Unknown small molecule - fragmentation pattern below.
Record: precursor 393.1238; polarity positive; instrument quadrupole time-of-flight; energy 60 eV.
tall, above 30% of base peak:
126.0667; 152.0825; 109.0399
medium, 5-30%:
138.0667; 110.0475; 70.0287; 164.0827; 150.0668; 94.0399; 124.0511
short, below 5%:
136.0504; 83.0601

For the [M+H]+ case the neutral comes to 393.1238 - 1.0073 = 392.1165 Da.
How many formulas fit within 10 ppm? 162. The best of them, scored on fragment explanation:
C18H16N8OS -0.6 ppm, 100%
C25H16N2O3 +1.1 ppm, 100%
C17H20N4O5S +2.8 ppm, 100%
Fragments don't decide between C17H20N4O5S and C25H16N2O3 here. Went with C17H20N4O5S (+2.8 ppm, RDBE 10).
Annotated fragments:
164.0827 C8H10N3O+, loss of C9H11NO4S
152.0825 C7H10N3O+, loss of C10H11NO4S
150.0668 C7H8N3O+, loss of C10H13NO4S
138.0667 C6H8N3O+, loss of C11H13NO4S
126.0667 C5H8N3O+, loss of C12H13NO4S
124.0511 C5H6N3O+, loss of C12H15NO4S
110.0475 C5H6N2O+, loss of C12H15N2O4S
109.0399 C5H5N2O+, loss of C12H16N2O4S
94.0399 C4H4N3+, loss of C13H17NO5S
On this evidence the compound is methyl 3-{[4-(4-methoxypyrimidin-2-yl)piperazin-1-yl]sulfonyl}benzoate (C17H20N4O5S), SMILES COC(=O)c1cccc(S(=O)(=O)N2CCN(c3nccc(OC)n3)CC2)c1.
